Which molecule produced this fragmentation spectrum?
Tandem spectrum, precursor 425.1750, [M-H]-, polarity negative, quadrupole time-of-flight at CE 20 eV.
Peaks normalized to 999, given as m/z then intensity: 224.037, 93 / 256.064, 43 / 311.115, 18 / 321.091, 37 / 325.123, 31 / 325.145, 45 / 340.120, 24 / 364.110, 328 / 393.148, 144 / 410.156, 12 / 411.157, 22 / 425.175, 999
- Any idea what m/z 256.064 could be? C11H14NO4S-
- Which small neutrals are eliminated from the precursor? CH4O (methanol) to 393.148
- What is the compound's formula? C20H30N2O6S
- How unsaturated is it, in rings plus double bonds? 7
- Structure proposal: CCC(=O)NCc1cc(S(=O)(=O)N2CC(C)(C)OC3(CCOC3)C2)ccc1OC
